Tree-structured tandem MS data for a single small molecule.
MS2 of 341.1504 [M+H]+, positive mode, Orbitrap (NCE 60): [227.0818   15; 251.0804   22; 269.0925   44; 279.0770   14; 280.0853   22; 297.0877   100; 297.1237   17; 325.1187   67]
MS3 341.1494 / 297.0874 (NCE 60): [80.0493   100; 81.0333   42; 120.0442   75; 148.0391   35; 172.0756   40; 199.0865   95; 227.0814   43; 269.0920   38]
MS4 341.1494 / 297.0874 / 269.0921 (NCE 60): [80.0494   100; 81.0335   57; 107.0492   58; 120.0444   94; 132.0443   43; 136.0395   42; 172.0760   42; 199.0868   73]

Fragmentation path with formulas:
C19H21N2O4+, minus C3H8 gives C16H13N2O4+, minus CO gives C15H13N2O3+
Q: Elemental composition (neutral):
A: C19H20N2O4
Q: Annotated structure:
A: CCOc1ccc(-c2[nH]ncc2-c2ccc(OC)c(OC)c2)c(O)c1
